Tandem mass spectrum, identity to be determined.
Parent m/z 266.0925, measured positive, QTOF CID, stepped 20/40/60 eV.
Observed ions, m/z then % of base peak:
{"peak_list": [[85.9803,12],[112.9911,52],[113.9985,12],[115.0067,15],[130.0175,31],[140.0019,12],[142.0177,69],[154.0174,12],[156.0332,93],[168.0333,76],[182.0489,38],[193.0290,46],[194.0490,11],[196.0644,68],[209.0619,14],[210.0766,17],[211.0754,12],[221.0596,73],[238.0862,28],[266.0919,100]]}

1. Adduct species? [M+H]+
2. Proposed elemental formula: C10H12ClN7
3. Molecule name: 5-chloro-2-[3-(1H-1,2,3,4-tetrazol-5-yl)piperidin-1-yl]pyrimidine
4. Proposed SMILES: Clc1cnc(N2CCCC(c3nnn[nH]3)C2)nc1
